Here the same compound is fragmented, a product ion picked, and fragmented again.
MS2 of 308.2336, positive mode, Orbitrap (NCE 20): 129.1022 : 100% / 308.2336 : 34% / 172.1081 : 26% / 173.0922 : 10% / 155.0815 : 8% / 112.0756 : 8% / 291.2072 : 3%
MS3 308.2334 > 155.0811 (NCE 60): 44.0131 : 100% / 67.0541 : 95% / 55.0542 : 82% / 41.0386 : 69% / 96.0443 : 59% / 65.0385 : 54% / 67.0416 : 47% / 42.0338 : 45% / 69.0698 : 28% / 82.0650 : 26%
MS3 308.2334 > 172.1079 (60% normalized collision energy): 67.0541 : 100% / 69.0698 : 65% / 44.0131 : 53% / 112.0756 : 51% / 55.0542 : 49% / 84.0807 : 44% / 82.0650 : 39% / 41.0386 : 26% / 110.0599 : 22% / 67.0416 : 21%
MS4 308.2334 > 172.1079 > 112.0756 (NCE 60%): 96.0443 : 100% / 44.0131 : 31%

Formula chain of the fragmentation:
C17H30N3O2+ -(C10H19N)-> C7H11N2O2+
C17H30N3O2+ -(C10H16)-> C7H14N3O2+ -(CH4N2O)-> C6H10NO+
- What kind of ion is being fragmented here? [M+H]+
- Based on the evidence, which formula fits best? C17H29N3O2
- Putative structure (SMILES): CC1CN(C(=O)NC2CCC3CCCCC3C2)CC1C(N)=O
